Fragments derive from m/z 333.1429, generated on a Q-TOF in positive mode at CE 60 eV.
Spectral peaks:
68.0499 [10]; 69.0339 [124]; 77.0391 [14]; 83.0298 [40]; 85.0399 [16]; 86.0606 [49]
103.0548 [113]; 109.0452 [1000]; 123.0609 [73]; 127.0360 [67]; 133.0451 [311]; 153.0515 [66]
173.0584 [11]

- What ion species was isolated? [M+H]+
- Which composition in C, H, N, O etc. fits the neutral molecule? C15H19F3N2O3
- Structure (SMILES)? COC1COCC1NC(=O)NC(C)(c1ccccc1)C(F)(F)F
